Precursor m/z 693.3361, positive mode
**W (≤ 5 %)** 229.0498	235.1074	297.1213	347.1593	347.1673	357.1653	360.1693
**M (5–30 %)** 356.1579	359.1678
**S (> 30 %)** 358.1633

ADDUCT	[2M+Na]+
NEUTRAL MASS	335.1733
FORMULA	C18H25NO5
PRECURSOR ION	C36H50N2NaO10+
SMILES	COC1CCCCC1NC(=O)c1cc(C)c(OCC(=O)O)c(C)c1
INSTRUMENT	Bruker timsTOF Pro 2
COLLISION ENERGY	40 eV
CCS	264.2
